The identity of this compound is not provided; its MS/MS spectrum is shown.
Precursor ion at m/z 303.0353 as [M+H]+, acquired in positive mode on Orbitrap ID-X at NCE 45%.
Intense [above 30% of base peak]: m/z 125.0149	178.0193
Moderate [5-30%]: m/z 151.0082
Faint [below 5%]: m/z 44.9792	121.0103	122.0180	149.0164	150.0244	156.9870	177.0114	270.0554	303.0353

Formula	C15H11ClN2OS
Smiles	Clc1cccc(CSc2ccc(-c3ccco3)nn2)c1
